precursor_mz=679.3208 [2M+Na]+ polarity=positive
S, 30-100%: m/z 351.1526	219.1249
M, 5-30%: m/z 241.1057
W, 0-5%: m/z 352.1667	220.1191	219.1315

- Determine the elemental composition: C16H20N6O2
- Which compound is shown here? 1-[(3-cyclopropyl-1,2,4-oxadiazol-5-yl)methyl]-N-(pyrimidin-2-yl)piperidine-4-carboxamide
- Which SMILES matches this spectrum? O=C(Nc1ncccn1)C1CCN(Cc2nc(C3CC3)no2)CC1
- MS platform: Bruker timsTOF Pro 2
- Collision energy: stepped 20/40/60 eV
- CCS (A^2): 250.6
